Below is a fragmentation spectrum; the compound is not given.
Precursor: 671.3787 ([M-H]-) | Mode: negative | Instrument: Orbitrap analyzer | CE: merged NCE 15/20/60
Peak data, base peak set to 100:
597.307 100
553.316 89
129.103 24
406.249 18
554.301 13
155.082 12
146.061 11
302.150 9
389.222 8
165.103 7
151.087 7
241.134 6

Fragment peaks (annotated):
597.307 C35H41N4O5-, 554.301 C34H40N3O4-, 553.316 C34H41N4O3-, 406.249 C25H32N3O2-, 302.150 C16H20N3O3-, 155.082 C7H11N2O2-, 146.061 C9H8NO-, 129.103 C6H13N2O-
Neutral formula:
C39H52N4O6
Rings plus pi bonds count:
16
Structural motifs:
amide; alcohol; carbamate; benzene ring
Which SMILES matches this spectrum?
CC(C)CC(NC(=O)C(Cc1ccccc1)CC(O)C(Cc1ccccc1)NC(=O)OC(C)(C)C)C(=O)NC(Cc1ccccc1)C(N)=O
